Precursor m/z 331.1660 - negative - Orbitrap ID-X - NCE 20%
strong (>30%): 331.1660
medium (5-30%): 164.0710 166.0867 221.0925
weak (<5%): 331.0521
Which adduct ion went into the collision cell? [M-H]-. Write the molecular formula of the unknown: C18H24N2O4. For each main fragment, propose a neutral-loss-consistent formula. 221.0925 C11H13N2O3-, 166.0867 C9H12NO2-, 164.0710 C9H10NO2-. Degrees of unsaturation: 8. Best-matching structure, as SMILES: COC(=O)c1ccc(NC(=O)CNC(=O)C2CCCCC2)c(C)c1.
